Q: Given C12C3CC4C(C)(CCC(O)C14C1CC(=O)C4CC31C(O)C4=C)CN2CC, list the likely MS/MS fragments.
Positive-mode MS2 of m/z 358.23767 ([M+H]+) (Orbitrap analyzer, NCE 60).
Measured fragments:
56.04945 (13, C3H6N+), 58.06510 (16, C3H8N+), 98.09636 (10, C6H12N+), 105.06985 (8, C8H9+), 131.08554 (4, C10H11+), 143.08557 (5, C11H11+), 145.10118 (5, C11H13+), 157.10120 (5, C12H13+), 169.10121 (6, C13H13+), 171.11690 (6, C13H15+), 340.22699 (100, C22H30NO2+), 358.23560 (5)
